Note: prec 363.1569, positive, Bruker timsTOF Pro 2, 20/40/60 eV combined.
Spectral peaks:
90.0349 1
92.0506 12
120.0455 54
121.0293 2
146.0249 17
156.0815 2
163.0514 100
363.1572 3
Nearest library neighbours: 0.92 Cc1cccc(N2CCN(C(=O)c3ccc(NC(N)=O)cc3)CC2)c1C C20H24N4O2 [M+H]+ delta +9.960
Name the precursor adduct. [M+H]+
What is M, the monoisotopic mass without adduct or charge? 362.1491
Which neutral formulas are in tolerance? C19H18N6O2 (+1.4 ppm), C11H19F5N6O2 (+1.8 ppm), C14H16F2N10 (-8.6 ppm); 89 CHNOPSFCl formulas within 10 ppm
Which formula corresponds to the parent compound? C19H18N6O2
Parent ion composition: C19H19N6O2+
Determine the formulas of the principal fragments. 163.0514 C8H7N2O2+; 146.0249 C8H4NO2+; 120.0455 C7H6NO+; 92.0506 C6H6N+
Interpret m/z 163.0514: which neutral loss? C11H12N4
Propose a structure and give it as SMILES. NC(=O)Nc1ccc(C(=O)N2CC(n3cc(-c4ccccc4)nn3)C2)cc1
